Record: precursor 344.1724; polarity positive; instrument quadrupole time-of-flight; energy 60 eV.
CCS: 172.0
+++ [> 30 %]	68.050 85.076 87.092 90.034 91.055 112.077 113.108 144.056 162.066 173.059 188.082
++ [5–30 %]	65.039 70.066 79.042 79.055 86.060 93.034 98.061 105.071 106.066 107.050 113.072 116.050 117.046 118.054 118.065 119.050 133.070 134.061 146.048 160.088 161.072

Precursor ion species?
[M+H]+
Formula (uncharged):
C17H21N5O3
Give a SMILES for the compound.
CC(=O)N1CCN(C(=O)C(C)Oc2cccc(-n3cncn3)c2)CC1
